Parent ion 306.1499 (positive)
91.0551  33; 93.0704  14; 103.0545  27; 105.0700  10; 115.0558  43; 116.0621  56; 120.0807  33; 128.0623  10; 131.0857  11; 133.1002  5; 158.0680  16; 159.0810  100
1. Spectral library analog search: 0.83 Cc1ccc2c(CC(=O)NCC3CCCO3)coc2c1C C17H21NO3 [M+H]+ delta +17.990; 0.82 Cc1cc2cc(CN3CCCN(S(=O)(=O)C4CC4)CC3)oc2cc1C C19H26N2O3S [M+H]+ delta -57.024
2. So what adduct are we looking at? [M+H-CH3OH]+
3. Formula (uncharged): C21H23NO3
4. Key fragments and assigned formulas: 159.0810 C11H11O+, 120.0807 C8H10N+, 116.0621 C9H8+, 115.0558 C9H7+, 91.0551 C7H7+
5. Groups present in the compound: amide; methoxy; benzene ring; furan
6. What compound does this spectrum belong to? 2-(5,6-dimethyl-1-benzofuran-3-yl)-N-(2-methoxy-2-phenylethyl)acetamide
7. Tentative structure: COC(CNC(=O)Cc1coc2cc(C)c(C)cc12)c1ccccc1
8. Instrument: Bruker timsTOF Pro 2
9. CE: 60 eV
10. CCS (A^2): 183.7
